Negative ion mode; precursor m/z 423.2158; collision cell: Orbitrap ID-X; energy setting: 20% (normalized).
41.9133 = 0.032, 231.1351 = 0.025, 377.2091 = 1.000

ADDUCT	[M+HCOO]-
FORMULA	C21H26N6O
FRAGMENTS	377.2091 C21H25N6O-
SMILES	Cc1nc(NCCNC(=O)CCCc2ccccc2)cc(-n2ccnc2C)n1
